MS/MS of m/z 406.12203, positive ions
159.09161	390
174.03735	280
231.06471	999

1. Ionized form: [M+H]+
2. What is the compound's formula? C22H19N3O3S
3. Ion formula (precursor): C22H20N3O3S+
4. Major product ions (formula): 174.03735 C10H8NS+; 159.09161 C10H11N2+
5. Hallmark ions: 159.09161 = tryptophan immonium
6. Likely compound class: Carboxylic acids and derivatives
7. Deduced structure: O=C(Cc1csc(-c2ccccc2)n1)NC(Cc1c[nH]c2ccccc12)C(=O)O
8. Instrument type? Orbitrap ID-X
9. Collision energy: 30% (normalized)
